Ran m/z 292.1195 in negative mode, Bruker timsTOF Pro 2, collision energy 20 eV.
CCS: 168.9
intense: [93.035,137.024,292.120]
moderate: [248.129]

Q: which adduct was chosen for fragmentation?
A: [M-H]-
Q: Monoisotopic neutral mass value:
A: 293.1263
Q: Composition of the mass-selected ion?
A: C15H18NO5-
Q: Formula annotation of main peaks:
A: 248.129 C14H18NO3-; 137.024 C7H5O3-; 93.035 C6H5O-
Q: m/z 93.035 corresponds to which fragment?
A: C6H5O-
Q: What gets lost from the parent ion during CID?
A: CO2 (carbon dioxide) to 248.129
Q: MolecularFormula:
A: C15H19NO5
Q: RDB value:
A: 7
Q: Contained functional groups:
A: carboxylic acid; amide; benzene ring
Q: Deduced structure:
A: O=C(O)c1ccc(OCCNC(=O)C2CCOCC2)cc1
Q: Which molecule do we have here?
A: 4-{2-[(oxan-4-yl)formamido]ethoxy}benzoic acid
